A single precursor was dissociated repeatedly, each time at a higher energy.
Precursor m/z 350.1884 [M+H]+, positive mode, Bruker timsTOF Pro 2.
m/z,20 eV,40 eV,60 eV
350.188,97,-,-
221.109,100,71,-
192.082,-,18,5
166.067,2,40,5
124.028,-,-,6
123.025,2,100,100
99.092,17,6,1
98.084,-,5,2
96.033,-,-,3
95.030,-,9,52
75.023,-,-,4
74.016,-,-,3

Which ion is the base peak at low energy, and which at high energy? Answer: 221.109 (C12H14FN2O+) and 123.025 (C7H4FO+), respectively.
{"fragments": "221.109 C12H14FN2O+, 192.082 C11H11FNO+, 166.067 C9H9FNO+, 123.025 C7H4FO+, 99.092 C5H11N2+, 95.030 C6H4F+", "formula": "C18H24FN3O3", "smiles": "O=C(CN1CCN(C(=O)c2cccc(F)c2)CC1)NCC1CCCO1", "name": "2-[4-(3-fluorobenzoyl)piperazin-1-yl]-N-[(oxolan-2-yl)methyl]acetamide"}
